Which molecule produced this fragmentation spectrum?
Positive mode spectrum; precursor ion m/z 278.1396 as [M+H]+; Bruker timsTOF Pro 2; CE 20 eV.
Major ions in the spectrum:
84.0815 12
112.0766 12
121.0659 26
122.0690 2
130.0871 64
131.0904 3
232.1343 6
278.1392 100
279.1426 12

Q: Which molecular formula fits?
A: C15H19NO4
Q: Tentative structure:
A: COc1ccc(CC(=O)N2CCC(C)(C(=O)O)C2)cc1
